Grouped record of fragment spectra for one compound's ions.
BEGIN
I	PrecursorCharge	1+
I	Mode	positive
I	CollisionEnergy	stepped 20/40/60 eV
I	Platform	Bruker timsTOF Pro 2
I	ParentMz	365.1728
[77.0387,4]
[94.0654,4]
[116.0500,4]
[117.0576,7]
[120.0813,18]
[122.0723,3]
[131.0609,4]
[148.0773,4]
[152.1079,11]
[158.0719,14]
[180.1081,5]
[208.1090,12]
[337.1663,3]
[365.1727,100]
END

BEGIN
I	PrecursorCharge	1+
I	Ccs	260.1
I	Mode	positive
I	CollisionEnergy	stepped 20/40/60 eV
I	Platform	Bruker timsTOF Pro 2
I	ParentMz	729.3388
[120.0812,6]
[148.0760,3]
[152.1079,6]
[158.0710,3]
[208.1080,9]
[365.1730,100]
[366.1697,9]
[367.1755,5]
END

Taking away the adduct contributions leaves 364.1655 from 365.1728 as [M+H]+; 364.1658 from 729.3388 as [2M+H]+.
{"formula": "C19H20N6O2", "fragments": "from the [M+H]+ precursor, 158.0719 C9H8N3+, 131.0609 C8H7N2+, 117.0576 C8H7N+, 116.0500 C8H6N+, 77.0387 C6H5+", "smiles": "COCCn1nnc2c1CC(c1nc(-c3cccc4[nH]ccc34)no1)CC2"}
